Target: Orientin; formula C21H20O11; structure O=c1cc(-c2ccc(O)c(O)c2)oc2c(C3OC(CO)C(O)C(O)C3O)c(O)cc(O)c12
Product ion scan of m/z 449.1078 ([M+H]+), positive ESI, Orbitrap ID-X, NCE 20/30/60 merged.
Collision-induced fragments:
       m/e  Intensity
=====================
   165.019         29
   299.056        100
   300.063         28
   311.056         15
   325.071         22
   329.066         92
   353.066         59
   383.077         43
   395.077         27
   413.087         35
   431.098         33
   449.108         31
